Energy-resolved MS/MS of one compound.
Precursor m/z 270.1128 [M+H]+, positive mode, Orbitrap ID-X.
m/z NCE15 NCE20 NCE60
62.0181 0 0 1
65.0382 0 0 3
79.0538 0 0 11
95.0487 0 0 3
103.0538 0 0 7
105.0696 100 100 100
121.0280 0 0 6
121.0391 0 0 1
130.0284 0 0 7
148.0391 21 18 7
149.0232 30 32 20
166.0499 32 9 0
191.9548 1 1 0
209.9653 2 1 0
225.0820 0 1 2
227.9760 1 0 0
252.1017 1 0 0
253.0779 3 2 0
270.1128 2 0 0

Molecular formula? C16H15NO3. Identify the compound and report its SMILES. CC(NC(=O)c1ccccc1C(=O)O)c1ccccc1.
